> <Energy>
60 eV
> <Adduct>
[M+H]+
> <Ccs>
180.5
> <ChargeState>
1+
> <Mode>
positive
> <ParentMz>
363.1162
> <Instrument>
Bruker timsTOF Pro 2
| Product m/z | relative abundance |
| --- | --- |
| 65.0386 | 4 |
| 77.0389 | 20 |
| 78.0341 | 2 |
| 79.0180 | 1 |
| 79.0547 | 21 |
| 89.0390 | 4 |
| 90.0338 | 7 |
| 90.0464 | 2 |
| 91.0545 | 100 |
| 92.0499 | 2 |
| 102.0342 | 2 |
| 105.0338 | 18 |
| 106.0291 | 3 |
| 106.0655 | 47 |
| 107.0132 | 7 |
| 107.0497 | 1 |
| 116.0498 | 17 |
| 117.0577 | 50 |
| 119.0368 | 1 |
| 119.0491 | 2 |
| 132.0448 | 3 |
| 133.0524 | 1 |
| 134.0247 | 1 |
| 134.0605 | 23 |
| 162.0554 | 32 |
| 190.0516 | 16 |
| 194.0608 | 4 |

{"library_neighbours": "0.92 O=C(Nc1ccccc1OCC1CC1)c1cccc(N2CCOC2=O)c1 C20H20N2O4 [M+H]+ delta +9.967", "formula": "C18H16F2N2O4", "groups": "amide, carbamate, benzene ring", "smiles": "O=C(Nc1ccccc1OCC(F)F)c1cccc(N2CCOC2=O)c1", "name": "N-[2-(2,2-difluoroethoxy)phenyl]-3-(2-oxo-1,3-oxazolidin-3-yl)benzamide"}
